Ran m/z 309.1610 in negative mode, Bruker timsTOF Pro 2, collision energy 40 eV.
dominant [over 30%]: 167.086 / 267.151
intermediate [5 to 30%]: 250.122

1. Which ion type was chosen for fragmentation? [M-H]-
2. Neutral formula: C19H22N2O2
3. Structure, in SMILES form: CC(=O)NC(C)C(=O)NCc1cccc(-c2cccc(C)c2)c1
